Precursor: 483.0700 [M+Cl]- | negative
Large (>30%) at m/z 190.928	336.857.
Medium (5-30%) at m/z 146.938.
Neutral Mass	448.1006
Formula	C21H20O11
Instrument	Orbitrap ID-X
Collision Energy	15% (normalized)
